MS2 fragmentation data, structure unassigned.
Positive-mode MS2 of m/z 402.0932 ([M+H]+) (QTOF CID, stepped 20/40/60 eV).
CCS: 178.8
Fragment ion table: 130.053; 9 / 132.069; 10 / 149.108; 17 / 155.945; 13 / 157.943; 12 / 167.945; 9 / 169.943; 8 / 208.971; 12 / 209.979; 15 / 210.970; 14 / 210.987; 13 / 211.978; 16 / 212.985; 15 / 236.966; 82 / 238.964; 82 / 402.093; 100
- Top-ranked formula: C18H20BrN5O
- Structural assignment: Cc1nn(C)cc1C1CCCN1C(=O)c1c(C)nc2ccc(Br)cn12
- Name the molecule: 4-(1-{6-bromo-2-methylimidazo[1,2-a]pyridine-3-carbonyl}pyrrolidin-2-yl)-1,3-dimethyl-1H-pyrazole
